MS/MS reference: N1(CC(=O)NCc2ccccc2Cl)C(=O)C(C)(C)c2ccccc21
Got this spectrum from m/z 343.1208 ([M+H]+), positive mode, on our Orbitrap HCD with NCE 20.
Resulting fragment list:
strong (>30%): 174.0913 [C11H12NO+] 202.0863 [C12H12NO2+]
medium (5-30%): 125.0151 [C7H6Cl+] 343.1208 [C19H20ClN2O2+]
weak (<5%): 298.0997 [C18H17ClNO+]
